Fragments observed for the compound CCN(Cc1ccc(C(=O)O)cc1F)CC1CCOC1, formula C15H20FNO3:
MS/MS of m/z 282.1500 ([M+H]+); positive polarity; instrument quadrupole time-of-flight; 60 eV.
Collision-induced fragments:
strong (>30%): 125.0404 [C7H6FO+]
medium (5-30%): 77.0401 95.0303 [C6H4F+] 97.0459 [C6H6F+] 153.0357 [C8H6FO2+]
Ion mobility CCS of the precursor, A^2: 162.8
